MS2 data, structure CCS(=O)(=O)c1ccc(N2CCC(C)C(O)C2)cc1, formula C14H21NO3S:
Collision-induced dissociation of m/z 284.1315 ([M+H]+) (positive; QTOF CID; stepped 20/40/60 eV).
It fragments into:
tall, >30%: 284.132 [C14H22NO3S+]; 266.122 [C14H20NO2S+]; 173.121 [C12H15N+]
medium, 5-30%: 131.073 [C9H9N+]; 196.043 [C9H10NO2S+]; 224.075 [C11H14NO2S+]; 191.131 [C12H17NO+]; 198.059 [C9H12NO2S+]
